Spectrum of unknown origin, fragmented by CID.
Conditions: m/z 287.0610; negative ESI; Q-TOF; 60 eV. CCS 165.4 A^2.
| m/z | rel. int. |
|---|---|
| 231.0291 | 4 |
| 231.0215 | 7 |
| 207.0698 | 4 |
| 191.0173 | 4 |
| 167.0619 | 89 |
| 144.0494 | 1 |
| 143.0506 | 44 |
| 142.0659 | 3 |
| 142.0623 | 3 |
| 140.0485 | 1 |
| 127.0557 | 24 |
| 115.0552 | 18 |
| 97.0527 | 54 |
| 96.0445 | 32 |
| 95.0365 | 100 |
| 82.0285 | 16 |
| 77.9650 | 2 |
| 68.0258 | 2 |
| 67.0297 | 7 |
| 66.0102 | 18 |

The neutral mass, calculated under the [M-H]- assumption, is 287.0610 + 1.0073 = 288.0683 Da.
formula_candidates=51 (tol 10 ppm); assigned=C13H12N4O2S; error=+0.6 ppm; rdbe=10
So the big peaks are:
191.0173 C10H7O2S-, loss of C3H4N4
127.0557 C10H7-, loss of C3H4N4O2S
97.0527 C3H5N4-, loss of C10H6O2S
95.0365 C3H3N4-, loss of C10H8O2S
67.0297 C3H3N2-, loss of C10H8N2O2S
66.0102 C2N3-, loss of C11H11NO2S
Substructure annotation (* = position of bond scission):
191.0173 *S(=O)(=O)c1ccc2ccccc2c1
127.0557 *c1ccc2ccccc2c1
97.0527 *Nc1ncnn1C
95.0365 *Nc1ncnn1C
Structure: Cn1ncnc1NS(=O)(=O)c1ccc2ccccc2c1 (C13H12N4O2S).
